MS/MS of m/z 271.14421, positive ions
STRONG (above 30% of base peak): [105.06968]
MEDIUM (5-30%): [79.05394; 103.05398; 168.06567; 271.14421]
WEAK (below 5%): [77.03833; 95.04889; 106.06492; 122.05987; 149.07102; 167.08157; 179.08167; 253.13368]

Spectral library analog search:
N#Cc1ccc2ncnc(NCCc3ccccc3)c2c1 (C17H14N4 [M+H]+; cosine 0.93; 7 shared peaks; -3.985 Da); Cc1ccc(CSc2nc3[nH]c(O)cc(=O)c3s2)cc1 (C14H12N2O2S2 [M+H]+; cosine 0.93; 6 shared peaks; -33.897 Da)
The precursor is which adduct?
[M+H]+
What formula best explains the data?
C16H18N2O2
Proposed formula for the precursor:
C16H19N2O2+
What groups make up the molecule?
amide; benzene ring; pyridine
Translate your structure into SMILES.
Cc1ccccc1CNC(=O)c1cn(C)c(C)cc1=O
Instrument:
Orbitrap ID-X
CE:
merged NCE 20/30/60
